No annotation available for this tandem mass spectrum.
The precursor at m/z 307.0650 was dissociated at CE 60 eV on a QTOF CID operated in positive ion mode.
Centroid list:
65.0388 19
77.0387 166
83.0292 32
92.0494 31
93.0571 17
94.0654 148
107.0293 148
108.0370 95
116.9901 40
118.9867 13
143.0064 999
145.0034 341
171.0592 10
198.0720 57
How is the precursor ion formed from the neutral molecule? [M+H]+
Looking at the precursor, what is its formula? C15H13ClFN2O2+
Which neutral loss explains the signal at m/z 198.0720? C2H4ClNO2
Any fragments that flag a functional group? 77.0387 = phenyl
Write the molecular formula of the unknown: C15H12ClFN2O2
RDBE: 10
Which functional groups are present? amide; benzene ring; aryl fluoride; aryl chloride
Deduced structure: NC(=O)c1cccc(NC(=O)Cc2c(F)cccc2Cl)c1
